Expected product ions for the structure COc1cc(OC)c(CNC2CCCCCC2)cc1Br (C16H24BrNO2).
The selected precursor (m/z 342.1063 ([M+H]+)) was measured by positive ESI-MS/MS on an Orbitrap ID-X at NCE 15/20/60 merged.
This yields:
77.0384 : 24, 90.0462 : 33, 91.0541 : 53, 92.0619 : 42, 105.0333 : 107, 120.0568 : 34, 168.9646 : 91, 198.9751 : 403, 228.9859 : 999, 342.1057 : 33
